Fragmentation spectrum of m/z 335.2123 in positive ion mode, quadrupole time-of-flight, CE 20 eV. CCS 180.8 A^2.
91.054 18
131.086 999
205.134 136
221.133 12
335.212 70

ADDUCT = [M+H]+
FORMULA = C22H26N2O
GROUPS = lactam, secondary amine, benzene ring
SMILES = O=C1CC(CNCc2ccc3c(c2)CCC3)CN1Cc1ccccc1
